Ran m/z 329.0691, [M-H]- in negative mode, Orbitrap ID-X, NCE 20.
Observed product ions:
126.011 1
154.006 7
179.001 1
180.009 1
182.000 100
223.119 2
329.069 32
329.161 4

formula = C17H15ClN2O3
smiles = n1(CC(=O)NC(C)c2ccccc2)c(=O)oc2ccc(Cl)cc21
